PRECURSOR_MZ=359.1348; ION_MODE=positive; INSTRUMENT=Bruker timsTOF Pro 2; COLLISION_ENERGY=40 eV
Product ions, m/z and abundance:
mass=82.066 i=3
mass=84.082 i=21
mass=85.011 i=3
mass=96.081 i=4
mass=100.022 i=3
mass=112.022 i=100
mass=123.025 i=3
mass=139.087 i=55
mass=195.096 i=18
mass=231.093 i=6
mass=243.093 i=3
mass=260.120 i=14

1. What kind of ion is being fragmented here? [M+H]+
2. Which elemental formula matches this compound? C18H19FN4OS
3. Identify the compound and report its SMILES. n1nc(C2CCCCN2Cc2scnc2C)oc1-c1ccccc1F
